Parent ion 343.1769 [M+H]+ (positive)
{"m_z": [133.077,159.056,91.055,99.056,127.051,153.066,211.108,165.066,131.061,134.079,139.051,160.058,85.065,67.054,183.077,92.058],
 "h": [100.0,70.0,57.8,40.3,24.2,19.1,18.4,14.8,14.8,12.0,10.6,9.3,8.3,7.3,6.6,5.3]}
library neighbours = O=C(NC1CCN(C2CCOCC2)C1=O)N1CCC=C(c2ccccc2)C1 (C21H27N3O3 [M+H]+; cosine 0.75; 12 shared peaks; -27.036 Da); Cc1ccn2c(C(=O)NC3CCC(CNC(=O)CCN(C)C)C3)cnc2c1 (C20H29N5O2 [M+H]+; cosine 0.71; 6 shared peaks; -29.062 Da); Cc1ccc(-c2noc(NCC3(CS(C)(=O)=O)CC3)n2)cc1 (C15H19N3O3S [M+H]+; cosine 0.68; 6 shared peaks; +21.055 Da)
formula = C18H22N4O3
fragments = 159.056 C9H7N2O+, 153.066 C7H9N2O2+, 133.077 C8H9N2+, 131.061 C8H7N2+, 99.056 C4H7N2O+, 91.055 C7H7+, 85.065 C5H9O+, 67.054 C5H7+
smiles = Cc1ccc(-c2noc(NC3CCN(C4CCOCC4)C3=O)n2)cc1
instrument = Bruker timsTOF Pro 2
collision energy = 40 eV
ccs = 187.2
